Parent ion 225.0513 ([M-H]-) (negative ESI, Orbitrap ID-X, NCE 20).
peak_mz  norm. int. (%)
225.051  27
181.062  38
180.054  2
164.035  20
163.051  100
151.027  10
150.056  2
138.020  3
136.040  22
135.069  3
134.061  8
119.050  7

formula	C9H10N2O5
neutral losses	CO2 (carbon dioxide) to 181.062
smiles	NC(Cc1ccc(O)c([N+](=O)[O-])c1)C(=O)O
name	3-Nitro-L-tyrosine
